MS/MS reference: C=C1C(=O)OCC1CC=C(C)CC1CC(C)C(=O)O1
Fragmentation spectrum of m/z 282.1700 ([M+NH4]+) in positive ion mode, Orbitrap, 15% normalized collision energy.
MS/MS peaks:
# over 30%
265.1436
# 5 to 30%
219.1385	247.1333
# up to 5%
229.1229
